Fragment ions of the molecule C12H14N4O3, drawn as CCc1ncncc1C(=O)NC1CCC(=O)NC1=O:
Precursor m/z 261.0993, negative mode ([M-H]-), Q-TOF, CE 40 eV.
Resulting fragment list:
82.029 18
107.057 12
107.063 42
109.041 100
127.050 24
128.035 38
128.038 11
150.071 15
Collision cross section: 158.7
